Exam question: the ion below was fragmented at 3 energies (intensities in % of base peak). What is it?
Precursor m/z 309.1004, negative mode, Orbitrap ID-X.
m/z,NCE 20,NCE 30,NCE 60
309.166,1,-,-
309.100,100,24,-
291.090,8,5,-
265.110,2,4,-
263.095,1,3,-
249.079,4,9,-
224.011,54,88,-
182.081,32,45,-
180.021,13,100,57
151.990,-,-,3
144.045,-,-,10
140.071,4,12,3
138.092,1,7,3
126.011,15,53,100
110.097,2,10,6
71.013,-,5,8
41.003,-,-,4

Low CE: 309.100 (C15H18ClN2O3-) most intense. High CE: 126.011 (C6H5ClN-) most intense.
Question: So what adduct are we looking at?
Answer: [M-H]-
Question: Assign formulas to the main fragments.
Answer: 224.011 C10H7ClNO3-, 182.081 C9H12NO3-, 180.021 C9H7ClNO-, 144.045 C9H6NO-, 140.071 C7H10NO2-, 126.011 C6H5ClN-
Question: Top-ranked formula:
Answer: C15H19ClN2O3
Question: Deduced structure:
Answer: O=C(CC(NC1CCCC1)C(=O)O)Nc1cccc(Cl)c1
